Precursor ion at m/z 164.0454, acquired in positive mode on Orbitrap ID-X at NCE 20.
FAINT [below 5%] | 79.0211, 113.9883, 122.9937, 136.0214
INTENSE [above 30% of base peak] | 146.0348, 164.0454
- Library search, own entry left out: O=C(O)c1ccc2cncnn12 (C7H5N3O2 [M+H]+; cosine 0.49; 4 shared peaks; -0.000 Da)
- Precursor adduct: [M+H]+
- Candidate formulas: C7H5N3O2 (-0.3 ppm)
- Identify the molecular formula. C7H5N3O2
- Fragment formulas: 146.0348 C7H4N3O+
- Annotated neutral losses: H2O (water) to 146.0348
- Structural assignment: c1nn2cccnc2c1C(=O)O
